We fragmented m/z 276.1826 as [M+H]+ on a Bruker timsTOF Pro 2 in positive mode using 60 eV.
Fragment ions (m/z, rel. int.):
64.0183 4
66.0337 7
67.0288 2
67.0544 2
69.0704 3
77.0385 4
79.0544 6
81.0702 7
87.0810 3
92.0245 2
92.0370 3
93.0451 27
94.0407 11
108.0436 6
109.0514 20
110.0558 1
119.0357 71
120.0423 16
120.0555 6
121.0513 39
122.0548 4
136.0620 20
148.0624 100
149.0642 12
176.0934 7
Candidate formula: C14H21N5O
What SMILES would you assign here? CC(C)(C)C1OCCC1CNc1ncnc2[nH]ncc12
